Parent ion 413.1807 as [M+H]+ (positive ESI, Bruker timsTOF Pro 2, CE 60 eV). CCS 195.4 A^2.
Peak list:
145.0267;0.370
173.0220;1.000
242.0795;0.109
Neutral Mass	412.1722
Precursor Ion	C19H24F3N4O3+
Fragments	242.0795 C12H11F3NO+, 173.0220 C8H4F3O+, 145.0267 C7H4F3+
Formula	C19H23F3N4O3
Rdbe	9
Groups	amide; tertiary amine; urea; benzene ring; piperazine; trifluoromethyl
Smiles	CC(C(=O)NC(=O)NC1CC1)N1CCN(C(=O)c2ccccc2C(F)(F)F)CC1
